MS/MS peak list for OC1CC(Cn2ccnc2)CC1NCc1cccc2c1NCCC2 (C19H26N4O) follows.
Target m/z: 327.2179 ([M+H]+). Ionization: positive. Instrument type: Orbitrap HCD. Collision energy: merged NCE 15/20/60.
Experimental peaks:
118.0648: 2
130.0649: 5
131.0726: 29
146.0961: 100
182.1287: 9
327.2180: 4
